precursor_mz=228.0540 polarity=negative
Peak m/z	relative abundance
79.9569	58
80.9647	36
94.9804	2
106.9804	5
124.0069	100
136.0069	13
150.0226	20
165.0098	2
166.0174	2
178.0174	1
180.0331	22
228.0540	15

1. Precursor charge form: [M-H]-
2. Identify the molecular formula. C6H15NO6S
3. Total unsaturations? 0
4. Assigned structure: O=S(=O)(O)CCNC(CO)(CO)CO
5. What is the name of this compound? TES
6. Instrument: Orbitrap ID-X
7. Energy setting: NCE 45
